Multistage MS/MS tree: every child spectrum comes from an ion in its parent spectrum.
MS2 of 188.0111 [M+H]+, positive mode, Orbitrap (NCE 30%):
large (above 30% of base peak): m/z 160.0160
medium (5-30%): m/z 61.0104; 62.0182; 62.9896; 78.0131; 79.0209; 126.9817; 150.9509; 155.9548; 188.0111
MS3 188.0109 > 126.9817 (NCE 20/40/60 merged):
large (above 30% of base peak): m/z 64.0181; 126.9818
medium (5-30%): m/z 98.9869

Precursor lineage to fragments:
C7H7ClNO3+ -(C2H5O2)-> C5H2ClNO+
{"formula": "C7H6ClNO3", "smiles": "COc1ccc(Cl)c(C(=O)O)n1"}
